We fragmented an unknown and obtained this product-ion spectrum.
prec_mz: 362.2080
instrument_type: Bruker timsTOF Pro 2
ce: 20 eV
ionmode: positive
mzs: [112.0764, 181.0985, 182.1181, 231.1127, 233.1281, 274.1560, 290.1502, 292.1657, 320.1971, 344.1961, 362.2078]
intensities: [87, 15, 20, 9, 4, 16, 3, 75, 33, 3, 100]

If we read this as [M+H]+, the neutral should be 362.2080 - 1.0073 = 361.2007 Da.
Taking C19H27N3O4 from the 37 candidates at 10 ppm (+1.6 ppm error, RDBE 8).
Formulas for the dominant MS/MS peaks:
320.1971 C17H26N3O3+, loss of ketene (C2H2O)
292.1657 C15H22N3O3+, loss of C4H6O
274.1560 C15H20N3O2+, loss of C4H8O2
231.1127 C13H15N2O2+, loss of C6H13NO2
182.1181 C10H16NO2+, loss of C9H12N2O2
181.0985 C9H13N2O2+, loss of C10H15NO2
112.0764 C6H10NO+, loss of C13H18N2O3
In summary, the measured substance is COc1ccc(NC(=O)C2CCN(C(=O)C(C)C)CC2)cc1NC(C)=O, of composition C19H27N3O4.
